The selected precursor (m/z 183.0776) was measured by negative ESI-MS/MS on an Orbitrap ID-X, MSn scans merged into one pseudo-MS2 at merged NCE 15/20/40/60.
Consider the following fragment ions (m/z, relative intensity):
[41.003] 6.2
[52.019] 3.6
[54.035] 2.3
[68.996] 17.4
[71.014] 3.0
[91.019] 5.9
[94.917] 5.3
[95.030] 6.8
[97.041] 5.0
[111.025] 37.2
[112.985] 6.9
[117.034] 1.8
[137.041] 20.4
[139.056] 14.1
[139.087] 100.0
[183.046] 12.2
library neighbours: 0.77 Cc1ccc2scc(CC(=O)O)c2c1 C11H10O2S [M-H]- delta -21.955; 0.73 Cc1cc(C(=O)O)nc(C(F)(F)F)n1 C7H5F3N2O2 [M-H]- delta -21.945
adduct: [M-H]-
candidate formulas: C8H12N2O3 (+0.5 ppm), C6H14F2N2S (+1.6 ppm)
formula: C8H12N2O3
neutral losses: CO2 (carbon dioxide) to 139.087
smiles: C1(C(=O)O)=NN(C(C)C)C(=O)CC1
